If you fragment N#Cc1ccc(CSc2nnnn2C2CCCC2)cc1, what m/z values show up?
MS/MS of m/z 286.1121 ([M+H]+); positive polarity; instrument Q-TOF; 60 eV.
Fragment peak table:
major at m/z 116.050 [C8H6N+] 89.039 [C7H5+].
moderate at m/z 104.050 [C7H6N+].
minor at m/z 90.034 148.022 [C8H6NS+] 77.039 [C6H5+] 63.024.
CCS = 169.3
